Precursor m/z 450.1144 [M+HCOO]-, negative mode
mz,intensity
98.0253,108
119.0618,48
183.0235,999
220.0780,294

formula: C19H20FN3O4S
precursor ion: C20H21FN3O6S-
smiles: NS(=O)(=O)c1cccc(N2CC(C(=O)NCCc3ccc(F)cc3)CC2=O)c1
instrument: Bruker timsTOF Pro 2
collision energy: 40 eV
ccs: 197.1
